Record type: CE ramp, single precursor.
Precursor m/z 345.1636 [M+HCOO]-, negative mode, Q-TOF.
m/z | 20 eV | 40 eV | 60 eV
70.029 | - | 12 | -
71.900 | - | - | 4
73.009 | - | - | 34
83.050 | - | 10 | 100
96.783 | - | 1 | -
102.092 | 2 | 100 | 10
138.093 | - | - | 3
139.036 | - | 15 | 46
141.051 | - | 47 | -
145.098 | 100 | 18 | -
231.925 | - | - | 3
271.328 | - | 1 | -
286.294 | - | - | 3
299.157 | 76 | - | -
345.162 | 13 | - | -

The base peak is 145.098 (C6H13N2O2-) when the collision energy is low and 83.050 (C5H7O-) when it is high.
1. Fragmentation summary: 299.157 C15H21F2N2O2-, 145.098 C6H13N2O2-, 141.051 C8H7F2-, 139.036 C8H5F2-, 102.092 C5H12NO-, 83.050 C5H7O-, 73.009 C6H-, 70.029 C3H4NO-
2. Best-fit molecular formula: C15H22F2N2O2
3. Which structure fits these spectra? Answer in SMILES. CC(CNC(=O)NC(C)C(C)CO)c1ccc(F)c(F)c1
4. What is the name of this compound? 1-[2-(3,4-difluorophenyl)propyl]-3-(4-hydroxy-3-methylbutan-2-yl)urea
